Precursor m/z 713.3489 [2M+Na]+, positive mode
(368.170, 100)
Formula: C17H23N5O3
Precursor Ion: C34H46N10NaO6+
Instrument: Bruker timsTOF Pro 2
Collision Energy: stepped 20/40/60 eV
Ccs: 262.4
